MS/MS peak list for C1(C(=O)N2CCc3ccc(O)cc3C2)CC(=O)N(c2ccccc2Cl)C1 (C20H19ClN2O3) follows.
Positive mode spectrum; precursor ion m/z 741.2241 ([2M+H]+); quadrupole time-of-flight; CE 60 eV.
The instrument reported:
140.027;1.00 [C7H7ClN+] 232.097;0.75 [C13H14NO3+] 204.102;0.30 [C12H14NO2+] 150.092;0.09 [C9H12NO+] 371.116;0.09 [C20H20ClN2O3+]
CCS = 263.8
